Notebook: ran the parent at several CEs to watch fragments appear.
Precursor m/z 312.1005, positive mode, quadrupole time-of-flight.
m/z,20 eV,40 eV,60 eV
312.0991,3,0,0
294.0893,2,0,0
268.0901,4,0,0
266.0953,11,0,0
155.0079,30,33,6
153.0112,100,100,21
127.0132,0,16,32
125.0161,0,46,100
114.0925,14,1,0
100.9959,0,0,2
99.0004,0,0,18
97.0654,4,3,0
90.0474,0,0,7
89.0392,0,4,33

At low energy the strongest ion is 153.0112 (C8H6ClO+), but at high energy 125.0161 (C7H6Cl+) outgrows it.
adduct: [M+H]+
fragments: 266.0953 C14H17ClNO2+; 153.0112 C8H6ClO+; 125.0161 C7H6Cl+; 114.0925 C6H12NO+; 89.0392 C7H5+
formula: C15H18ClNO4
smiles: C1(C(NC(=O)c2ccc(Cl)c(C)c2)C(=O)O)CCOCC1
